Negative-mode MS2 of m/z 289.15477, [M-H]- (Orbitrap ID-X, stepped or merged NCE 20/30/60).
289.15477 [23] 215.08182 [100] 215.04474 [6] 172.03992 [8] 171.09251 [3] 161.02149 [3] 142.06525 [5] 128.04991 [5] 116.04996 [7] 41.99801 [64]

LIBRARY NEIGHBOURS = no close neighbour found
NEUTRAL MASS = 290.1630
FORMULA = C16H22N2O3
FRAGMENTS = 215.08182 C12H11N2O2-; 142.06525 C10H8N-; 128.04991 C9H6N-; 116.04996 C8H6N-; 41.99801 CNO-
DIAGNOSTIC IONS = 41.99801 = cyanate
SMILES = CC(C)(C)OC(=O)NC(CO)Cc1c[nH]c2ccccc12
NAME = Boc-d-tryptophanol
